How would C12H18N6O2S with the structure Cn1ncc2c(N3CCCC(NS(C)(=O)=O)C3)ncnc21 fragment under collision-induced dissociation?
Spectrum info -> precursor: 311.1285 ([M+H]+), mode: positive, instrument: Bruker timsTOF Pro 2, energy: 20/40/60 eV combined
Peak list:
strong (>30%): 188.0936 [C9H10N5+] 216.1247 [C11H14N5+] 311.1292 [C12H19N6O2S+]
medium (5-30%): 133.0515 [C6H5N4+] 162.0780 [C7H8N5+] 174.0779 [C8H8N5+]
weak (<5%): 148.0728 150.0779 [C6H8N5+] 175.0846 176.0930 [C8H10N5+] 177.1004
